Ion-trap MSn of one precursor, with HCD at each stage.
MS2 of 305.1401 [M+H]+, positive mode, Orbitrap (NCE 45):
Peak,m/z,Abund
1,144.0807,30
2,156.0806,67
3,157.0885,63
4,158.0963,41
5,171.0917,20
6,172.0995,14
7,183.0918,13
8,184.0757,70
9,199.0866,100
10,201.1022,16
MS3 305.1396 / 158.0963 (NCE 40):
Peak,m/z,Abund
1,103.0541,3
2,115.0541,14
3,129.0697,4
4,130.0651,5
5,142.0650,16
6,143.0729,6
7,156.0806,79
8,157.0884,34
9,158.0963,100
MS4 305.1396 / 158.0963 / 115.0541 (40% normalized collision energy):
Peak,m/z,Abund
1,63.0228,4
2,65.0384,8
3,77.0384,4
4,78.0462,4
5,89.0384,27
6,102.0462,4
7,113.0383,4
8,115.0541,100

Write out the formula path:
C18H17N4O+, minus C7H5N3O gives C11H12N+, minus C2H5N gives C9H7+
formula: C18H16N4O
smiles: Cc1ccc2nc(C)c(C(=O)NN=Cc3cccnc3)cc2c1
name: 2,6-dimethyl-N'-(3-pyridinylmethylene)-3-quinolinecarbohydrazide
